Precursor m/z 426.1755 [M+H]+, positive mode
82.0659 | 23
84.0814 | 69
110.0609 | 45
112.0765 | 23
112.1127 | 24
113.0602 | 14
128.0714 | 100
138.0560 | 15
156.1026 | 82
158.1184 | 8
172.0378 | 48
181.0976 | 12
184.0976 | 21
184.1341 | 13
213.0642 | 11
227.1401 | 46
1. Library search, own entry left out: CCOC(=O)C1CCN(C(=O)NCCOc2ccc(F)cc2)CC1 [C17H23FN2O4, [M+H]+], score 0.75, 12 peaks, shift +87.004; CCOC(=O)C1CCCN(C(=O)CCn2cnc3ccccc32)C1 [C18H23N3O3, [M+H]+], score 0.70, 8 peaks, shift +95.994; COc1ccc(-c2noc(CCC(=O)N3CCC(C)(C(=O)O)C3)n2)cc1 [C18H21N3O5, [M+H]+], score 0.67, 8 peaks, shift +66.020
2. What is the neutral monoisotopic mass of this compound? 425.1675
3. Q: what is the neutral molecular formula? C19H22F3N5O3
4. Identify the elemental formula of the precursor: C19H23F3N5O3+
5. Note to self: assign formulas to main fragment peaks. 156.1026 C8H14NO2+; 128.0714 C6H10NO2+; 112.1127 C7H14N+; 84.0814 C5H10N+; 82.0659 C5H8N+
6. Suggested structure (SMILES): CCOC(=O)C1CCN(C(=O)C(C)n2nnc(-c3cccc(C(F)(F)F)c3)n2)CC1
7. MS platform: Bruker timsTOF Pro 2
8. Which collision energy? 40 eV
9. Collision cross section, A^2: 203.9
